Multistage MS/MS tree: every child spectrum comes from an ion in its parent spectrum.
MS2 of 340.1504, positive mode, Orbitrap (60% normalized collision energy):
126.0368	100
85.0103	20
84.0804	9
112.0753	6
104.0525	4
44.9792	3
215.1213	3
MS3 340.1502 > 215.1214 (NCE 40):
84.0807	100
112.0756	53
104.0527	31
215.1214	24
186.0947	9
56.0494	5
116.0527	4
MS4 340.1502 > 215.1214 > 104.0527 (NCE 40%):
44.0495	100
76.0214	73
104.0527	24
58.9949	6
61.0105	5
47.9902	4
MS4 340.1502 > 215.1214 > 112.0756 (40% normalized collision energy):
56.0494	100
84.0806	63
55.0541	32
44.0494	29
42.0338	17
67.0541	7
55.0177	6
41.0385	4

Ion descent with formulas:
C16H26N3OS2+ -(C6H7NS)-> C10H19N2OS+ -(C6H9NO)-> C4H10NS+
C16H26N3OS2+ -(C6H7NS)-> C10H19N2OS+ -(C4H9NS)-> C6H10NO+
adduct: [M+H]+
formula: C16H25N3OS2
smiles: c1(CN2CCCC(C(=O)N3CCSCC3)C2)sc(C)nc1C
